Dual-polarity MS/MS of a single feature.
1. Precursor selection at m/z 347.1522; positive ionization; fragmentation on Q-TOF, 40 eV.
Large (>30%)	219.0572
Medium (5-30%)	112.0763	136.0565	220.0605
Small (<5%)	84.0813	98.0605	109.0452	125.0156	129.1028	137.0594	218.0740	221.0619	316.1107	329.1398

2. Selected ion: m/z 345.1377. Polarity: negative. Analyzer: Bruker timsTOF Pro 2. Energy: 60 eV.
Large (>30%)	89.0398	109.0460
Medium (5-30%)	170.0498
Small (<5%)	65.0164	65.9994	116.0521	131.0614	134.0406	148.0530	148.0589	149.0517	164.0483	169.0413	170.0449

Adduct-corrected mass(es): 346.1449 from 347.1522 as [M+H]+; 346.1450 from 345.1377 as [M-H]-.
{"formula": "C17H19FN4O3", "fragments": "from the [M-H]- precursor, 109.0460 C7H6F-, 89.0398 C7H5-", "smiles": "Cc1ccc(F)c(-n2cc(O)c(C(=O)NC3CCC(=O)N(C)C3)n2)c1"}
